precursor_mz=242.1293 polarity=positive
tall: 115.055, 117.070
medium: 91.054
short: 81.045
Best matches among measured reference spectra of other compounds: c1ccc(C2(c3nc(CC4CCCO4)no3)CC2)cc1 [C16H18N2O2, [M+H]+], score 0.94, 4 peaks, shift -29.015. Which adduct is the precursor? [M+H]+. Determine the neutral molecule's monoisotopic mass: 241.1215. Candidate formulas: C6H17ClFN7 (+0.9 ppm), C14H15N3O (+2.1 ppm), C8H17F2N3O3 (-7.4 ppm), C9H21FNO3P (-9.5 ppm); 10 CHNOPSFCl formulas within 10 ppm. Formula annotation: C14H15N3O. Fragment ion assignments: 117.070 C9H9+; 115.055 C9H7+; 91.054 C7H7+; 81.045 C4H5N2+. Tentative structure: O=C(NCc1cc[nH]n1)C1(c2ccccc2)CC1. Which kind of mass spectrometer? Bruker timsTOF Pro 2. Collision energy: 40 eV. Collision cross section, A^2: 156.4.
